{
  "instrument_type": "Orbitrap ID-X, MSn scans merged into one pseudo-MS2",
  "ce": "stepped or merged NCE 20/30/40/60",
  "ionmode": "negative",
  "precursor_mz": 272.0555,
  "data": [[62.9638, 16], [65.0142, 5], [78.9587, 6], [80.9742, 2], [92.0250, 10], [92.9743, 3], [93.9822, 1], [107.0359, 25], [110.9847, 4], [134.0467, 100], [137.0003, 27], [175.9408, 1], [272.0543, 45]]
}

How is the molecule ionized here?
[M-H]-
Formula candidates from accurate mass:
C8H12N5O4P (+0.3 ppm), C9H12ClN5O3 (-0.3 ppm), C9H20ClNO2S2 (+1.4 ppm), C14H11NO5 (-3.5 ppm), C8H16ClNO7 (+4.6 ppm); 13 CHNOPSFCl formulas within 5 ppm
Based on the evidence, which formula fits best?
C8H12N5O4P
Which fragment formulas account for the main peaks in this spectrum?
137.0003 C3H6O4P-; 134.0467 C5H4N5-; 62.9638 O2P-
So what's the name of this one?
Adefovir
Annotated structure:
Nc1ncnc2c1ncn2CCOCP(=O)(O)O
